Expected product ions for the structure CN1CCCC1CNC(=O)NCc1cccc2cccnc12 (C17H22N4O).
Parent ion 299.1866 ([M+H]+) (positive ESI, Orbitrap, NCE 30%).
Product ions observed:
strong (>30%): 141.1023 [C7H13N2O+] 159.0917 [C10H11N2+]
medium (5-30%): 160.0758 142.0653 [C10H8N+] 98.0965 [C6H12N+]
weak (<5%): 185.0712 [C11H9N2O+] 115.1230 [C6H15N2+]
